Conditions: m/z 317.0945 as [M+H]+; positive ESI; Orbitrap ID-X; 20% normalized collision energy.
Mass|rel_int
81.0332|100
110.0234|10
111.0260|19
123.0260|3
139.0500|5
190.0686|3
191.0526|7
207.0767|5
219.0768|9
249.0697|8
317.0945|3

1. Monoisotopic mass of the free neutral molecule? 316.0882
2. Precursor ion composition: C16H17N2O3S+
3. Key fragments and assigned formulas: 249.0697 C12H13N2O2S+, 219.0768 C11H11N2O3+, 207.0767 C10H11N2O3+, 191.0526 C11H11OS+, 139.0500 C6H7N2O2+, 111.0260 C6H7S+, 110.0234 C5H4NO2+, 81.0332 C5H5O+
4. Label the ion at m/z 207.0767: C10H11N2O3+
5. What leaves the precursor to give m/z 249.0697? C4H4O
6. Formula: C16H16N2O3S
7. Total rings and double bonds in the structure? 10
8. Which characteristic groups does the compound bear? amide, furan, thiophene
9. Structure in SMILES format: Cc1oncc1C(=O)N(CCc1cccs1)Cc1ccoc1
